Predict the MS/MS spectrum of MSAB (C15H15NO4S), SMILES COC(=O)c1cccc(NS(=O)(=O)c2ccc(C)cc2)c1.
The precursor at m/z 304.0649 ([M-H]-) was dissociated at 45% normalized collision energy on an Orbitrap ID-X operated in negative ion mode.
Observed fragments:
strong (>30%): 149.048 [C8H7NO2-] 150.056 [C8H8NO2-] 181.089 304.064 [C15H14NO4S-]
medium (5-30%): 107.050 [C7H7O-] 122.024 135.032 [C7H5NO2-] 155.017 [C7H7O2S-] 180.081 240.102 245.050 [C13H11NO2S-] 277.041 [C13H11NO4S-]
